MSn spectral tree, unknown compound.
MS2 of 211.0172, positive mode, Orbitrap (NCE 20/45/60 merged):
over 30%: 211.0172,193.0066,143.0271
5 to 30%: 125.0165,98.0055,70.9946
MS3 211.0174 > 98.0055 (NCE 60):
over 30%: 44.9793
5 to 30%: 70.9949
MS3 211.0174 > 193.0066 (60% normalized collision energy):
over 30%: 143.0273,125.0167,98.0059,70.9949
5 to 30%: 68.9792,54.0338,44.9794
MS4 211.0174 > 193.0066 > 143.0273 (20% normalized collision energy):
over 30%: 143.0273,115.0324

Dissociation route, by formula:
C8H7N2O3S+ -(H2O)-> C8H5N2O2S+
adduct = [M+H]+
formula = C8H6N2O3S
smiles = Cc1csc2ncc(C(=O)O)c(=O)n12
